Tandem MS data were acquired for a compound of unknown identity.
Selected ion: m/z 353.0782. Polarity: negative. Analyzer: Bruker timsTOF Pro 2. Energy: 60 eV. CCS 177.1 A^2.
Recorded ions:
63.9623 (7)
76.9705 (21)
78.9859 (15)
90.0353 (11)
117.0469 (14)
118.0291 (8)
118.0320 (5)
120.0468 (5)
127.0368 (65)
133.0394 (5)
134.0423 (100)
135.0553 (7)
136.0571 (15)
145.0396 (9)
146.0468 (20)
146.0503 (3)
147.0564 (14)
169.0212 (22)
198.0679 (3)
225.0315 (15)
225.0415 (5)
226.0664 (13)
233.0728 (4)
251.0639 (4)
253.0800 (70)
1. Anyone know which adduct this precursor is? [M-H]-
2. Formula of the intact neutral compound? C16H16F2N2O3S
3. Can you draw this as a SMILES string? CS(=O)(=O)Nc1cccc(C(=O)NCCc2c(F)cccc2F)c1
